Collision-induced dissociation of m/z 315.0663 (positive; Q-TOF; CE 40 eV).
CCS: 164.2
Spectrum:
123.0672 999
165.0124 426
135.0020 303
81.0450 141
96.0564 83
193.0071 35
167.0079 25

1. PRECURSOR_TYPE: [M+H]+
2. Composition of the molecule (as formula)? C13H10N6O2S
3. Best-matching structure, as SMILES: O=c1c2ccsc2ncn1Cc1nc(Cn2cccn2)no1
